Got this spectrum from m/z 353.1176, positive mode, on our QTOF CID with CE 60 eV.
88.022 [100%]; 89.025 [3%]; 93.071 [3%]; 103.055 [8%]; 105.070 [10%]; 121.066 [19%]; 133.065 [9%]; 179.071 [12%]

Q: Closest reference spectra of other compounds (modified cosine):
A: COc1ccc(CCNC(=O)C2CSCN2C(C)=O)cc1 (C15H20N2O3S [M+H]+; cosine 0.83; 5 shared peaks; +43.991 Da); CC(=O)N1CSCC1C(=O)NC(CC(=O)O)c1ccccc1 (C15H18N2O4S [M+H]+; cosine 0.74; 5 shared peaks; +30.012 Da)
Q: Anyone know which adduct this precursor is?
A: [M+H]+
Q: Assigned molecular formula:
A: C16H20N2O5S
Q: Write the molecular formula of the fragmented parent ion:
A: C16H21N2O5S+
Q: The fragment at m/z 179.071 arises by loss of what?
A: C6H10N2O2S
Q: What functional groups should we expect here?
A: carboxylic acid, amide, thioether, benzene ring
Q: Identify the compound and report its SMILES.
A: CC(=O)N1CSCC1C(=O)NCCc1ccc(OCC(=O)O)cc1
